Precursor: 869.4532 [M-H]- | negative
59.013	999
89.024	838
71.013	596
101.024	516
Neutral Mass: 870.4613
Formula: C44H70O17
Precursor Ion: C44H69O17-
Fragments: 101.024 C4H5O3-, 71.013 C3H3O2-, 59.013 C2H3O2-
Class: Steroids and steroid derivatives
Groups: alcohol, glycoside, steroid-type tetracycle
Smiles: CC1CCC2(OC1)OC1CC3C4CC=C5CC(OC6OC(CO)C(OC7OCC(O)C(O)C7O)C(O)C6OC6OC(C)C(O)C(O)C6O)CCC5(C)C4CCC3(C)C1(O)C2C
Name: 17-Hydroxy sprengerinin C
Instrument: Orbitrap ID-X
Collision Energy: NCE 20/30/60 merged
